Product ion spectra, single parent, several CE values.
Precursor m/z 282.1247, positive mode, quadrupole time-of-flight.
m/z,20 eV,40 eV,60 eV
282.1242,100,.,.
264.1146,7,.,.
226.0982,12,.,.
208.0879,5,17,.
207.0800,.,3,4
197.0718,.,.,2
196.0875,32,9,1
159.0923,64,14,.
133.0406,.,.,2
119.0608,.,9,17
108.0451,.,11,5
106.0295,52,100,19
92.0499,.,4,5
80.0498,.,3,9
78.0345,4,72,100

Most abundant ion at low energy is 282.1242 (C16H16N3O2+); at high energy it is 78.0345 (C5H4N+).
What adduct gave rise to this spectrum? [M+H]+. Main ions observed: 226.0982 C13H12N3O+; 208.0879 C13H10N3+; 196.0875 C12H10N3+; 159.0923 C10H11N2+; 119.0608 C7H7N2+; 108.0451 C6H6NO+; 106.0295 C6H4NO+; 78.0345 C5H4N+. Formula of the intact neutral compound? C16H15N3O2. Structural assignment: CC1CN(C(=O)c2cccnc2)c2ccccc2NC1=O. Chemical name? 3-methyl-5-(pyridine-3-carbonyl)-2,3,4,5-tetrahydro-1H-1,5-benzodiazepin-2-one.
